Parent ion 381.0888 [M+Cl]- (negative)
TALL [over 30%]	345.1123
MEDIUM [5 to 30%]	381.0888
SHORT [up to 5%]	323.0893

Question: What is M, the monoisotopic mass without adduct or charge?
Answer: 346.1197
Question: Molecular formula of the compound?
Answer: C17H19ClN4O2
Question: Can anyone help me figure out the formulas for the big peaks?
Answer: 345.1123 C17H18ClN4O2-
Question: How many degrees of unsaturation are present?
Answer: 10
Question: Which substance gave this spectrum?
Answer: 4-chloro-N-[(3S,4S)-3-[(2-methylpyrimidin-4-yl)amino]oxan-4-yl]benzamide
Question: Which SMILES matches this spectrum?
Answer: Cc1nccc(NC2COCCC2NC(=O)c2ccc(Cl)cc2)n1
Question: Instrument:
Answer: Orbitrap ID-X
Question: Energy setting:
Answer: 20% (normalized)
